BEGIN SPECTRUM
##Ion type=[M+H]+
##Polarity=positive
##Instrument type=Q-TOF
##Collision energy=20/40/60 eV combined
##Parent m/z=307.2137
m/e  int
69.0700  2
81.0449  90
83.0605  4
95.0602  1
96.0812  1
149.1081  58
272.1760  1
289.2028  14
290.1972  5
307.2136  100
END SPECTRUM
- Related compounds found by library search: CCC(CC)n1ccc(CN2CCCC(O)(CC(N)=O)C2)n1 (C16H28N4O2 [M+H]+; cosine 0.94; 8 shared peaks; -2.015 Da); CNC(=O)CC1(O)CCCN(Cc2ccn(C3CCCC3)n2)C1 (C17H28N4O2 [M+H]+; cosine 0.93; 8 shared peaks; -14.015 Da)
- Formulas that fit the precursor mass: C16H26N4O2 (+2.8 ppm), C15H31ClN2O2 (-3.2 ppm), C16H34OS2 (+4.3 ppm); 11 CHNOPSFCl formulas within 10 ppm
- What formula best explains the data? C16H26N4O2
- Parent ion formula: C16H27N4O2+
- List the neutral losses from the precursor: H2O (water) to 289.2028
- Substructure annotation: amide; alcohol; tertiary amine; piperidine; pyrazole
- Annotation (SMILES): NC(=O)CC1(O)CCCN(Cc2ccn(C3CCCC3)n2)C1
- Any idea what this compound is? 2-{1-[(1-cyclopentyl-1H-pyrazol-3-yl)methyl]-3-hydroxypiperidin-3-yl}acetamide
